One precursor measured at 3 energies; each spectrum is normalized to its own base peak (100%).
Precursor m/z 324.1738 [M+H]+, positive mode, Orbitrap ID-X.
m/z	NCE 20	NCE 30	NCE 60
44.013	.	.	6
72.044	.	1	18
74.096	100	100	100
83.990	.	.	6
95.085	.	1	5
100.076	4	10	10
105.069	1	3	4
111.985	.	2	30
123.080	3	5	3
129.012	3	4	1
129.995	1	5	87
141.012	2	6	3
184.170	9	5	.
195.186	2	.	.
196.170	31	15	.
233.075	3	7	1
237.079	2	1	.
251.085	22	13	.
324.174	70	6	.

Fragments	251.085 C12H15N2O2S+; 196.170 C12H22NO+; 111.985 C4H2NOS+; 100.076 C5H10NO+; 74.096 C4H12N+; 72.044 C3H6NO+
Formula	C16H25N3O2S
Smiles	CCN(CC)C(=O)CCC1CCN(C(=O)c2ccsn2)CC1
